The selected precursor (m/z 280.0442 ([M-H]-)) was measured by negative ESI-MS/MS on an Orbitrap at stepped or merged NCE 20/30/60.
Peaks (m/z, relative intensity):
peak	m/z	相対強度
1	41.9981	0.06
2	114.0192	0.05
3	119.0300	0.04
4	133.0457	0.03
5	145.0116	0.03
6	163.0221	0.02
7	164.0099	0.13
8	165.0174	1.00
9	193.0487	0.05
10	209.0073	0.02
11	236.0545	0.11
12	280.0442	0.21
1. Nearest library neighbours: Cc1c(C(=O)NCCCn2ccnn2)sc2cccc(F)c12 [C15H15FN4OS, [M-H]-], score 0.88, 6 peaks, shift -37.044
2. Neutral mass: 281.0522
3. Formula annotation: C13H12FNO3S
4. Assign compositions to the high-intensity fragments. 236.0545 C12H11FNOS-; 165.0174 C9H6FS-; 164.0099 C9H5FS-
5. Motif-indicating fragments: 41.9981 = cyanate
6. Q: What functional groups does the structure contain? carboxylic acid, amide, benzene ring, thiophene, aryl fluoride
7. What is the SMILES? Cc1c(C(=O)NC(C)C(=O)O)sc2ccc(F)cc12
